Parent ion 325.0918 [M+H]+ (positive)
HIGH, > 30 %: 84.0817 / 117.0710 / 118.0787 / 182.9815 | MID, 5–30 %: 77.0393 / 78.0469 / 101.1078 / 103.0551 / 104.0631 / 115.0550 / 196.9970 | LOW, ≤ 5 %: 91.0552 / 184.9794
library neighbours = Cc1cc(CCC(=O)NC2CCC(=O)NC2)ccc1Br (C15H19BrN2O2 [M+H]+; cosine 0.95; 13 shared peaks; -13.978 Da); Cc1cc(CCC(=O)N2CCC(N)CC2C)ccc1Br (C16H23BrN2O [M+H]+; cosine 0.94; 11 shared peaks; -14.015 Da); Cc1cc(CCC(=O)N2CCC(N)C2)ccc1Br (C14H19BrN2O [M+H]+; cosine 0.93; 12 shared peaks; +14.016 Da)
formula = C15H21BrN2O
precursor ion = C15H22BrN2O+
smiles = Cc1cc(CCC(=O)N2CCC(CN)C2)ccc1Br
instrument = Bruker timsTOF Pro 2
collision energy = 60 eV
ccs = 161.9
